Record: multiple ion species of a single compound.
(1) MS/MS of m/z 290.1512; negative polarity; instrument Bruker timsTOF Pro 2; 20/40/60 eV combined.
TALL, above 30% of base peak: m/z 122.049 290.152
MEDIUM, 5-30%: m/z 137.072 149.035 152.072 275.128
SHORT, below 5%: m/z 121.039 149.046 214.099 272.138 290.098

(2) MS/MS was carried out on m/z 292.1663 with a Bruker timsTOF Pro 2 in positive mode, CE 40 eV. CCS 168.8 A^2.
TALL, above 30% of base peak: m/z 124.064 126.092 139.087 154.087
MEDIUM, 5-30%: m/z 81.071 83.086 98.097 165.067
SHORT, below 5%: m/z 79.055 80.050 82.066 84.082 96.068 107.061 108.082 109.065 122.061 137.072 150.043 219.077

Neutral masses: 291.1585 from 290.1512 as [M-H]-; 291.1590 from 292.1663 as [M+H]+.
formula: C15H21N3O3
fragments: from the [M-H]- precursor, 275.128 C14H17N3O3-, 152.072 C8H10NO2-, 149.035 C7H5N2O2-, 137.072 C7H9N2O-, 122.049 C6H6N2O-
name: N-(6-methoxy-2-methylpyridin-3-yl)-2-(2-oxoazepan-3-yl)acetamide
smiles: COc1ccc(NC(=O)CC2CCCCNC2=O)c(C)n1
